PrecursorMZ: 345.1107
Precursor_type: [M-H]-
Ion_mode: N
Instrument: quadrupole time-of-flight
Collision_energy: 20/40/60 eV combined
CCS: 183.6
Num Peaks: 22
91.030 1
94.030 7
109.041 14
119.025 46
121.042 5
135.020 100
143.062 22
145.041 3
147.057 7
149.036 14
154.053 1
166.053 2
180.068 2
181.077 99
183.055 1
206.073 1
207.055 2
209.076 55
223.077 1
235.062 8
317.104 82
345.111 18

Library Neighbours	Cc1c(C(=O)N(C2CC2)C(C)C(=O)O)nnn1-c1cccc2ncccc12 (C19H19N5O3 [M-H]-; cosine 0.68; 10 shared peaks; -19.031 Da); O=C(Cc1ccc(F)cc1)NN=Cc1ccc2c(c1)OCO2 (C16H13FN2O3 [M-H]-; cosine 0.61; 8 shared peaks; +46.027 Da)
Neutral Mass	346.1178
Candidate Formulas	C18H14N6O2 (+0.4 ppm), C12H20Cl2N8 (-2.4 ppm), C17H18F4O3 (-3.6 ppm), C10H19ClN10S (-6.8 ppm), C11H27N2O4PS2 (+8.6 ppm); 85 CHNOPSFCl formulas within 10 ppm
Formula	C18H14N6O2
Groups	amide; benzene ring; pyridine
Smiles	Cc1c(C(=O)Nc2ncccc2O)nnn1-c1cccc2ncccc12
